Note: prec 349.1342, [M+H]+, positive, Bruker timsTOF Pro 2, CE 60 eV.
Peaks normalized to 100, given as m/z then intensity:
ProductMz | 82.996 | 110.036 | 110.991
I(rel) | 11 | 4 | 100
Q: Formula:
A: C16H20N4O3S
Q: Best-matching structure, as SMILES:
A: CCOC(=O)c1c[nH]n(C2CCN(C(=O)c3ccsc3)CC2)c1=N
Q: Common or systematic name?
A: ethyl 3-imino-2-[1-(thiophene-3-carbonyl)piperidin-4-yl]-2,3-dihydro-1H-pyrazole-4-carboxylate
